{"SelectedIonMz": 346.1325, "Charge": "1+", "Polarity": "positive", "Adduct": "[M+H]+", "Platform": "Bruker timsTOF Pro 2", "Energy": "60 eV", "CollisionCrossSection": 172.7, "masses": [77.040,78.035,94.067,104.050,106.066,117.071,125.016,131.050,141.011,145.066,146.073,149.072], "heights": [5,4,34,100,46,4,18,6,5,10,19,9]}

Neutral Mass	345.1244
Precursor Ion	C18H21ClN3O2+
Fragments	145.066 C10H9O+; 125.016 C7H6Cl+; 106.066 C7H8N+; 104.050 C7H6N+; 94.067 C6H8N+
Diagnostic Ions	125.016 = chlorobenzyl; 77.040 = phenyl
Formula	C18H20ClN3O2
Rdbe	10
Groups	amide; primary amine; benzene ring; pyridine; aryl chloride
Smiles	NC(Cc1ccncc1)C(=O)NC1CCCOc2cc(Cl)ccc21
